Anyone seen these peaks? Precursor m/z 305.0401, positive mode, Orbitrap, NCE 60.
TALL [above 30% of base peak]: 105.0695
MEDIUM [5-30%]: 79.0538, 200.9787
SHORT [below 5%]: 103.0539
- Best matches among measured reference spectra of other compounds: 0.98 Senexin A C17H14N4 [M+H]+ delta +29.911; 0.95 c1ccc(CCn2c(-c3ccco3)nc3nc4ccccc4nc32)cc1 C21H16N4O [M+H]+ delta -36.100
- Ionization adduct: [M+H]+
- Formula: C14H12N2O2S2
- Peak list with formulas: 200.9787 C6H5N2O2S2+, 105.0695 C8H9+, 103.0539 C8H7+, 79.0538 C6H7+
- Candidate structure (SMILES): Cc1ccc(CSc2nc3[nH]c(O)cc(=O)c3s2)cc1
